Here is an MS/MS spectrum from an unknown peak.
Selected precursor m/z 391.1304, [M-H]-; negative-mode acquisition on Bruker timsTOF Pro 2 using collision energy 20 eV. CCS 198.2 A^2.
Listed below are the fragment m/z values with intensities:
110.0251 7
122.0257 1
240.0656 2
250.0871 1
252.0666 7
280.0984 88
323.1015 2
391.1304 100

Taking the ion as [M-H]-, the neutral mass is 391.1304 + 1.0073 = 392.1377 Da.
Entry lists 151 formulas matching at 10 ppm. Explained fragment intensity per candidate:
C13H22FN6O5P +0.9 ppm, 100%
C22H20N2O5 +1.2 ppm, 100%
C20H22F2N2O2S +1.7 ppm, 100%
C14H24N4O7S +2.8 ppm, 100%
Rather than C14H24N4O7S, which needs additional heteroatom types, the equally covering C22H20N2O5 is selected (+1.2 ppm, RDBE 14).
Subformula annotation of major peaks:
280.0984 C17H14NO3-, loss of C5H5NO2
252.0666 C15H10NO3-, loss of C7H9NO2
110.0251 C5H4NO2-, loss of C17H15NO3
Structure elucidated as O=C(NC(Cc1ccccc1)C(=O)Nc1ccc2c(c1)OCCO2)c1ccco1; its formula is C22H20N2O5.
